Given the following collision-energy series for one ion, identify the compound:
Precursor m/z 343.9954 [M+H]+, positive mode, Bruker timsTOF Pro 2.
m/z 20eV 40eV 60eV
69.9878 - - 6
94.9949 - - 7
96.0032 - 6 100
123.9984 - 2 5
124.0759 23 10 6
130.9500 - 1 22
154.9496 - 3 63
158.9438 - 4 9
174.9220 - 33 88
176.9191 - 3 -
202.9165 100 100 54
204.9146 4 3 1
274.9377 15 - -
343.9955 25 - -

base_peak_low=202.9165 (C6H4BrOS+); base_peak_high=96.0032 (C5H4S+)
FORMULA	C13H14BrNO3S
NAME	3-(3-bromobenzenesulfonyl)-N-methyl-N-(prop-2-yn-1-yl)propanamide
SMILES	C#CCN(C)C(=O)CCS(=O)(=O)c1cccc(Br)c1
